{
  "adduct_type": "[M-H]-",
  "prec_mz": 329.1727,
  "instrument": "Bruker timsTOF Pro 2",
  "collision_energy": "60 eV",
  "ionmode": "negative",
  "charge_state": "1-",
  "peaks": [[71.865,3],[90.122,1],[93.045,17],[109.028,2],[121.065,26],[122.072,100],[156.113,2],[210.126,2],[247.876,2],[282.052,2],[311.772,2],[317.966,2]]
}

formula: C16H22N6O2
precursor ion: C16H21N6O2-
fragments: 122.072 C6H8N3-; 93.045 C5H5N2-
rdbe: 9
smiles: COC1CC(c2nc(C)n[nH]2)N(C(=O)c2cnn(C3CCC3)c2)C1
